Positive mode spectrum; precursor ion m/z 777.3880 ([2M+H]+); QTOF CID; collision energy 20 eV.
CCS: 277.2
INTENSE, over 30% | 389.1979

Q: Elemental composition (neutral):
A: C23H24N4O2
Q: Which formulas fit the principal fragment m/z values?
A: 389.1979 C23H25N4O2+
